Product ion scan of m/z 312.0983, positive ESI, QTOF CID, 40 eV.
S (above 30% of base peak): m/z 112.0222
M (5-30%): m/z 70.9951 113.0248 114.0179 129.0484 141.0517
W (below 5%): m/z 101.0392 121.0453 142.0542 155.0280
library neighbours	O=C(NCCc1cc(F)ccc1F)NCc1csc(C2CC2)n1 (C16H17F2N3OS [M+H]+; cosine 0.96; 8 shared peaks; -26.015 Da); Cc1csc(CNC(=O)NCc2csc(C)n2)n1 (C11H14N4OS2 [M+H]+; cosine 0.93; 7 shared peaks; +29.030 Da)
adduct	[M+H]+
candidate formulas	C14H15F2N3OS (+2.0 ppm), C13H14FN3O5 (-2.3 ppm), C11H22ClN3OS2 (+5.6 ppm), C9H15F6N3S (+6.2 ppm), C16H14ClN5 (-8.8 ppm); 51 CHNOPSFCl formulas within 10 ppm
formula	C14H15F2N3OS
smiles	C(NC(=O)NCCc1c(F)cccc1F)c1csc(C)n1
name	1-[2-(2,6-difluorophenyl)ethyl]-3-[(2-methyl-1,3-thiazol-4-yl)methyl]urea
